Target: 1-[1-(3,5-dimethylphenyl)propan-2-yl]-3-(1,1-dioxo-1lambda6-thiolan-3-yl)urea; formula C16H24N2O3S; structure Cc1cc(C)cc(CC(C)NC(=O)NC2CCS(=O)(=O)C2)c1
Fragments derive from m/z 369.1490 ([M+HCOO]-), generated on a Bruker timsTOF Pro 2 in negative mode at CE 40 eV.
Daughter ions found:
63.963 [26](O2S-) 78.987 [100](CH3O2S-) 117.002 [91](C4H5O2S-) 134.028 [4](C4H8NO2S-).
CCS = 188.1
